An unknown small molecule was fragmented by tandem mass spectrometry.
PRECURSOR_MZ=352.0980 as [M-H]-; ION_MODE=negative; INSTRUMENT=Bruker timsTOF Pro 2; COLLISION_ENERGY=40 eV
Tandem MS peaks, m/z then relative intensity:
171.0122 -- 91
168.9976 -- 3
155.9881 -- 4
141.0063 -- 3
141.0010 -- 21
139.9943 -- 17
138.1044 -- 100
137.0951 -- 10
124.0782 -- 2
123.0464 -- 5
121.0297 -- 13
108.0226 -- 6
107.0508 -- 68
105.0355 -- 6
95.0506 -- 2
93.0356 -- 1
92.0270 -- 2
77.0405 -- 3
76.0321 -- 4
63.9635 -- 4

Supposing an [M-H]- ion, M works out to 352.0980 + 1.0073 = 353.1053 Da.
Tolerance 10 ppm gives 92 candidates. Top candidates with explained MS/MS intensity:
C12H20FN3O6S -1.2 ppm, 100%
C10H14F3N7O4 -1.9 ppm, 99%
C15H19N3O5S +2.1 ppm, 100%
C13H21F2N3O2S2 +2.7 ppm, 100%
Same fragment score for C15H19N3O5S and C12H20FN3O6S; reported formula C15H19N3O5S (error +2.1 ppm, RDBE 8).
Peak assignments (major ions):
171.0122 C7H7O3S-, loss of C8H11N3O2
155.9881 C4H2N3O2S-, loss of C11H16O3
141.0010 C6H5O2S-, loss of C9H13N3O3
139.9943 C4H2N3OS-, loss of C11H16O4
138.1044 C7H12N3-, loss of C8H6O5S
123.0464 C7H7O2-, loss of C8H11N3O3S
121.0297 C7H5O2-, loss of C8H13N3O3S
107.0508 C7H7O-, loss of C8H11N3O4S
105.0355 C7H5O-, loss of C8H13N3O4S
Observed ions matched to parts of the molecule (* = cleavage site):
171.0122 *c1cc(S(*)(=O)=O)ccc1OC
155.9881 *Cc1cc(NS(*)(=O)=O)[nH]n1
138.1044 *Nc1cc(CCCC)n[nH]1
123.0464 *c1ccc(*)c(C(=O)O)c1
This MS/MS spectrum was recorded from C(CCC)c1cc(NS(=O)(=O)c2ccc(OC)c(C(=O)O)c2)[nH]n1, which has the formula C15H19N3O5S.
